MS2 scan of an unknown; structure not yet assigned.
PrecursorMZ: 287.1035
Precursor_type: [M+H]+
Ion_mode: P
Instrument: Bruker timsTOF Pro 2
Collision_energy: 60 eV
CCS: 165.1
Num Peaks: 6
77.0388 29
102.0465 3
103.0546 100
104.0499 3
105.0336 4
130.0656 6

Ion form [M+H]+; neutral M computed as 287.1035 - 1.0073 = 286.0962.
Accurate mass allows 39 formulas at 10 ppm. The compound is C15H14N2O4 (+3.0 ppm, 10 rings plus double bonds).
Peak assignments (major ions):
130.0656 C9H8N+, loss of C6H7NO4
77.0388 C6H5+, loss of C9H10N2O4; phenyl
Substructure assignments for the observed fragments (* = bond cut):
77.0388 *c1ccccc1
Answer: C15H14N2O4, O=C(O)C1(C(=O)NCc2coc(-c3ccccc3)n2)CC1
